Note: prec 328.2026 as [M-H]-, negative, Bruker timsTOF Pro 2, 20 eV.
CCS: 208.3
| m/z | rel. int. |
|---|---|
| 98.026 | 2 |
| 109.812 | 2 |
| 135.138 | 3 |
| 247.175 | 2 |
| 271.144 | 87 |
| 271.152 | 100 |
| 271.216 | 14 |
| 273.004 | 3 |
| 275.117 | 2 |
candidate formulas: C19H27N3O2 (-1.4 ppm), C14H27F4N3O (+2.6 ppm), C15H23N9 (+6.8 ppm), C9H28FN9OS (-6.9 ppm); 18 CHNOPSFCl formulas within 10 ppm
formula: C19H27N3O2
fragments: 271.144 C16H19N2O2-
smiles: CCCC(CCc1ccccc1)NC(=O)c1conc1C(C)(C)N
